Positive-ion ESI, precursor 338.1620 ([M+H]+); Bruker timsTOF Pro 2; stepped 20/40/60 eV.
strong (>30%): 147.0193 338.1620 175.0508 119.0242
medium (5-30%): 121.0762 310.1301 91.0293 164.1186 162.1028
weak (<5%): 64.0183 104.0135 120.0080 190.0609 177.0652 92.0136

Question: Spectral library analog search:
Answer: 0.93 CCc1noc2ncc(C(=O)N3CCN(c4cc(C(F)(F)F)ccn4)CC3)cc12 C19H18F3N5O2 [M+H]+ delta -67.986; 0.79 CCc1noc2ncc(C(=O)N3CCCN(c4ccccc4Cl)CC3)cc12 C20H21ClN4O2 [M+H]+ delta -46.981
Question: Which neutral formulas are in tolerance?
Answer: C18H19N5O2 (+2.5 ppm), C12H24ClN5O4 (+9.0 ppm), C11H24N5O5P (+9.5 ppm); 37 CHNOPSFCl formulas within 10 ppm
Question: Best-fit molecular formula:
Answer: C18H19N5O2
Question: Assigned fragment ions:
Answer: 310.1301 C16H16N5O2+; 175.0508 C9H7N2O2+; 164.1186 C9H14N3+; 162.1028 C9H12N3+; 147.0193 C7H3N2O2+; 121.0762 C7H9N2+; 119.0242 C6H3N2O+; 91.0293 C5H3N2+
Question: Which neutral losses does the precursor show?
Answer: C2H4 (ethylene) to 310.1301
Question: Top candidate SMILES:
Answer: CCc1noc2ncc(C(=O)N3CCN(c4ccccn4)CC3)cc12
